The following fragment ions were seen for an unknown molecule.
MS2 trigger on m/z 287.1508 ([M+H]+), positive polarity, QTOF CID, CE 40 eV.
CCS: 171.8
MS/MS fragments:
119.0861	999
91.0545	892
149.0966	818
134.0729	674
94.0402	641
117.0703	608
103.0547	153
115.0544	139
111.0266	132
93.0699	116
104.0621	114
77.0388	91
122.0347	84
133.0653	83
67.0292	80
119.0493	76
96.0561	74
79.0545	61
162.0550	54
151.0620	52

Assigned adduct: [M+H]+. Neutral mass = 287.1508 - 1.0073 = 286.1435 Da.
23 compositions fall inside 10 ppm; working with C15H18N4O2 (+1.9 ppm; RDBE 9).
Fragment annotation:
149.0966 C10H13O+, loss of C5H6N4O
134.0729 C7H8N3+, loss of C8H11NO2
119.0861 C9H11+, loss of C6H8N4O2
117.0703 C9H9+, loss of C6H10N4O2
115.0544 C9H7+, loss of C6H12N4O2
103.0547 C8H7+, loss of C7H12N4O2
94.0402 C4H4N3+, loss of C11H15NO2
93.0699 C7H9+, loss of C8H10N4O2
91.0545 C7H7+, loss of C8H12N4O2; benzyl/tropylium
Cleavage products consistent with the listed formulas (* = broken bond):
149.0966 *CCc1cc(C)ccc1OC
119.0861 *CCc1cc(C)ccc1*
117.0703 *CCc1cc(C)ccc1*
115.0544 *CCc1cc(C)ccc1*
Record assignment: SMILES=COc1ccc(C)cc1CCNC(=O)c1nccnc1N; formula=C15H18N4O2
